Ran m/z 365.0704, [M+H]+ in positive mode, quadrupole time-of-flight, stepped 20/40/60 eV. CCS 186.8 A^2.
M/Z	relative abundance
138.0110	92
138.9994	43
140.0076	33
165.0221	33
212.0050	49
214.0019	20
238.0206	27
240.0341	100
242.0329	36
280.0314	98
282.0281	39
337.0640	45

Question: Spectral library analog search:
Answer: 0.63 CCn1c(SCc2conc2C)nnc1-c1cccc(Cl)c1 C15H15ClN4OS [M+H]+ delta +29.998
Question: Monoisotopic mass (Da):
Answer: 364.0622
Question: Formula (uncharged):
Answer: C13H13ClN8OS
Question: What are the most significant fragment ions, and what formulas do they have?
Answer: 280.0314 C12H11ClN3OS+, 238.0206 C10H9ClN3S+, 212.0050 C8H7ClN3S+
Question: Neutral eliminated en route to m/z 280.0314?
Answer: CH3N5
Question: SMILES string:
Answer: CCn1c(SCC(=O)Nc2nnn[nH]2)nnc1-c1cccc(Cl)c1
Question: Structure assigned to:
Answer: 2-{[5-(3-chlorophenyl)-4-ethyl-4H-1,2,4-triazol-3-yl]sulfanyl}-N-(1H-1,2,3,4-tetrazol-5-yl)acetamide
